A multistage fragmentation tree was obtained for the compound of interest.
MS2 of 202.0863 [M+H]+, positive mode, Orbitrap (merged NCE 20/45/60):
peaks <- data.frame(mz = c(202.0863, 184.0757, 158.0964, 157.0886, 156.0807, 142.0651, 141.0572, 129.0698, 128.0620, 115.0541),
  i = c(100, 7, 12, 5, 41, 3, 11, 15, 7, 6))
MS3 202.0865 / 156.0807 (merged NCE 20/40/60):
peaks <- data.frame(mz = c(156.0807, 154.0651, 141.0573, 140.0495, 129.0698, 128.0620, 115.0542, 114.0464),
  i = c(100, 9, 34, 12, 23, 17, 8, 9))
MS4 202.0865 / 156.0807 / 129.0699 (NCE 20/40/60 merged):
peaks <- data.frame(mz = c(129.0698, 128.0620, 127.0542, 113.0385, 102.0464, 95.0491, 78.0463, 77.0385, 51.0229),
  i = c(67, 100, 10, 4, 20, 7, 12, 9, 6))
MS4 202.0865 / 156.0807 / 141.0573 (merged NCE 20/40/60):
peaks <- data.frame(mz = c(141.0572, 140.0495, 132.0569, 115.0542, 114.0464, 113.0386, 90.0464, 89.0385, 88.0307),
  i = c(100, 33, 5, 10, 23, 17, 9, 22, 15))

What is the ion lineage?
C12H12NO2+, minus CH2O2 gives C11H10N+, minus CHN gives C10H9+
C12H12NO2+, minus CH2O2 gives C11H10N+, minus CH3 gives C10H7N+
Q: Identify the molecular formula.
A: C12H11NO2
Q: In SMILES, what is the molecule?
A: Cc1ccc2cc(C(=O)O)c(C)nc2c1
